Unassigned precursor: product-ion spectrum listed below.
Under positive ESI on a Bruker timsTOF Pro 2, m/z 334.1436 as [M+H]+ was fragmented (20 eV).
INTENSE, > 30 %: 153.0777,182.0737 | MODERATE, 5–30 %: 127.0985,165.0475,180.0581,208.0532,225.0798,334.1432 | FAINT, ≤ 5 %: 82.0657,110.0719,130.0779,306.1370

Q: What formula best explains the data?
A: C16H20ClN5O
Q: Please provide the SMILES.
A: CCn1cc(CNC(=O)N2CCCC2c2ccccc2Cl)nn1
